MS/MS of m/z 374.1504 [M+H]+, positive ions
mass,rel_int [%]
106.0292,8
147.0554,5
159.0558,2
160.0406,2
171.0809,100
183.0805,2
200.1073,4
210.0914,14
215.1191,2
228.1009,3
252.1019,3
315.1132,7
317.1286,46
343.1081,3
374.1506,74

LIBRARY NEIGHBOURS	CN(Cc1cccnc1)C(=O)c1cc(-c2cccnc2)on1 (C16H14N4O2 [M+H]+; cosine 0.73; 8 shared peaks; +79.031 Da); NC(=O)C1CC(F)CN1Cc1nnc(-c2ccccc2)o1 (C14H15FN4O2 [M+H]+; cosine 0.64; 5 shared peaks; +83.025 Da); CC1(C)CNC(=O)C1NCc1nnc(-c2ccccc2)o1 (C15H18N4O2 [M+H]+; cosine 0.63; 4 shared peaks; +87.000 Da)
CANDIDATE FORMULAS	C22H19N3O3 (+1.3 ppm), C16H25Cl2N5O (-1.3 ppm), C14H20F5N3O3 (+1.7 ppm), C17H19F4N3O2 (+4.8 ppm), C16H21F2N3O5 (-4.8 ppm); 91 CHNOPSFCl formulas within 10 ppm
FORMULA	C22H19N3O3
SMILES	COc1ccc2cc(CN(C)C(=O)c3cc(-c4cccnc4)on3)ccc2c1
INSTRUMENT	Bruker timsTOF Pro 2
COLLISION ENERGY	20 eV
CCS	182.4
